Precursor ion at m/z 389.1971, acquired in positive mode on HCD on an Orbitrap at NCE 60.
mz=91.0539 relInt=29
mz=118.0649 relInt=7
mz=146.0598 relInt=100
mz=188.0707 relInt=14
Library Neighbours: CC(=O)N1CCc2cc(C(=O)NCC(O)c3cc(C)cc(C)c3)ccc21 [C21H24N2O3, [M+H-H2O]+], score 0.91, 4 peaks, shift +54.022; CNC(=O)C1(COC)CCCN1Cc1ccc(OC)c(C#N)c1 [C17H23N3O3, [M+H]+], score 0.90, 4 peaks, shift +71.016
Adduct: [M+H]+
Neutral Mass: 388.1899
Formula: C23H24N4O2
Fragments: 188.0707 C11H10NO2+; 146.0598 C9H8NO+; 118.0649 C8H8N+; 91.0539 C7H7+
Smiles: CC(=O)N1CCc2cc(C(=O)N(C)Cc3nccn3Cc3ccccc3)ccc21
